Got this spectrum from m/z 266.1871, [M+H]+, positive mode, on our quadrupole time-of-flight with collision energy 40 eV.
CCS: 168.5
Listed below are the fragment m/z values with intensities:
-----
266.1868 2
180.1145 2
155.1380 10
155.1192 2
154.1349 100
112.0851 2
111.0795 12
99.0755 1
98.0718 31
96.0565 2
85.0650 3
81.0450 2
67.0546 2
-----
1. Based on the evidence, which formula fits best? C14H23N3O2
2. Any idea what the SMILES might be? CC(C)Cc1cc(NC(=O)C2CCOCC2)n(C)n1
